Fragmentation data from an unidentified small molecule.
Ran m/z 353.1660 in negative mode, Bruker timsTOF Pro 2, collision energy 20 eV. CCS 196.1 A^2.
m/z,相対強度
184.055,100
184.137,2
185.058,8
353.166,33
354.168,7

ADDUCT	[M-H]-
NEUTRAL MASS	354.1726
PRECURSOR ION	C16H25N4O3S-
FRAGMENTS	184.055 C7H10N3OS-
FORMULA	C16H26N4O3S
RDBE	6
GROUPS	alcohol, urea
SMILES	O=C(NCC1(O)CCCCCC1)Nc1nnc(C2CCOCC2)s1
